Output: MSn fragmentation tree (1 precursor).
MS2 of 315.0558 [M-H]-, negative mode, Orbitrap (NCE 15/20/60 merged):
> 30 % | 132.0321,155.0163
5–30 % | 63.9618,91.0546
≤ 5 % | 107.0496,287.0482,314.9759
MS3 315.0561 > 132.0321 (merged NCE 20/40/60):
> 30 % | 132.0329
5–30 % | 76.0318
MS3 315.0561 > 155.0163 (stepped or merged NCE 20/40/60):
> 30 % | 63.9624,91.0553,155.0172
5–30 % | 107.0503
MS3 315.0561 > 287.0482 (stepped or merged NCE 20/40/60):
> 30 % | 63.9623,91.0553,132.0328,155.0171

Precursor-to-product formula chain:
C14H11N4O3S- -(C7H4N4O)-> C7H7O2S-
C14H11N4O3S- -(N2)-> C14H11N2O3S-
Proposed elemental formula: C14H12N4O3S. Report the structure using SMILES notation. Cc1ccc(S(=O)(=O)Nn2nnc3ccccc3c2=O)cc1.
